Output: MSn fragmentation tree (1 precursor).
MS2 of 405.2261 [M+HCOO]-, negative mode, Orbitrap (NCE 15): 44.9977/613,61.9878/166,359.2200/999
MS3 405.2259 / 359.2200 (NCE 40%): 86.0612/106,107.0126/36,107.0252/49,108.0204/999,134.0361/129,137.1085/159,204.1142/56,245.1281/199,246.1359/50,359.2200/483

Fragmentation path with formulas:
C19H29N6O4-, minus CH2O2 gives C18H27N6O2-
Q: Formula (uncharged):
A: C18H28N6O2
Q: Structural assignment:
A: Cn1cc(C(=O)Nc2cnn(CCN3CCOCC3)c2)c(C(C)(C)C)n1
